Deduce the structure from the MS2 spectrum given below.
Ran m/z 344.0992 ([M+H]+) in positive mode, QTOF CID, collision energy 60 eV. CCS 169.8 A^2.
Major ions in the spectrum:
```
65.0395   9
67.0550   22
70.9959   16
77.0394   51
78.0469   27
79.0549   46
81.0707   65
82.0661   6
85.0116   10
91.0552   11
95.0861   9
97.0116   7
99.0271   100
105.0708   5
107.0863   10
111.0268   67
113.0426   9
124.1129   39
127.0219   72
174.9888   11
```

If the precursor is [M+H]+, then M = 344.0992 - 1.0073 = 343.0919 Da.
formula_candidates=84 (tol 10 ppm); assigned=C15H21NO4S2; error=+2.1 ppm; rdbe=6
Fragment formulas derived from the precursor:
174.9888 C6H7O2S2+, loss of C9H15NO2
124.1129 C8H14N+, loss of C7H8O4S2
111.0268 C6H7S+, loss of C9H15NO4S
99.0271 C5H7S+, loss of C10H15NO4S
81.0707 C6H9+, loss of C9H13NO4S2
79.0549 C6H7+, loss of C9H15NO4S2
78.0469 C6H6+, loss of C9H16NO4S2
77.0394 C6H5+, loss of C9H17NO4S2
67.0550 C5H7+, loss of C10H15NO4S2
Rough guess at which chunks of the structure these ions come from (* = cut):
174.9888 *S(=O)(=O)c1sc(C)cc1C
124.1129 *C1CC2CCCCC2N1*
111.0268 *c1sc(C)cc1C
81.0707 *C1CCCCC1*
Correct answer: Cc1cc(C)c(S(=O)(=O)N2C(C(=O)O)CC3CCCCC32)s1 with formula C15H21NO4S2
